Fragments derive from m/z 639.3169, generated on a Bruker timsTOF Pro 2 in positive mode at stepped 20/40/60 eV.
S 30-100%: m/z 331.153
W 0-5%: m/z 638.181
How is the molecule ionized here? [2M+Na]+
What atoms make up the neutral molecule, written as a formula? C18H20N4O
Annotated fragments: 331.153 C18H20N4NaO+
